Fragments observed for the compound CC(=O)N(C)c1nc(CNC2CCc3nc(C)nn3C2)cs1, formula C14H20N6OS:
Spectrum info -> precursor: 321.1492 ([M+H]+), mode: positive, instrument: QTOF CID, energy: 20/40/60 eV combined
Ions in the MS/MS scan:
70.995 4
83.061 27
86.006 5 C3H4NS+
100.022 16 C4H6NS+
127.033 100 C5H7N2S+
128.017 40
129.025 8
136.087 4 C7H10N3+
169.044 100 C7H9N2OS+
171.040 6
279.138 4 C12H19N6S+
321.150 77 C14H21N6OS+
